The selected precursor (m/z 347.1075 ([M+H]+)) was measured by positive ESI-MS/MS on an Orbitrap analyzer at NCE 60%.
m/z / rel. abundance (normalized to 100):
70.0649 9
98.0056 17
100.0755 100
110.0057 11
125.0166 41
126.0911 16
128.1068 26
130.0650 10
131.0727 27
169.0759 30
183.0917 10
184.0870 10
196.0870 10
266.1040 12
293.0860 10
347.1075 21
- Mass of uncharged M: 346.1001
- Which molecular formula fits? C18H14N6S
- What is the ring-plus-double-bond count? 15
- What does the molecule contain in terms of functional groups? benzene ring, thiophene, pyrazole, pyrimidine
- Which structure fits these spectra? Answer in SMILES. Cc1ccc(-n2ncc3c2ncn2nc(-c4cccs4)nc32)c(C)c1
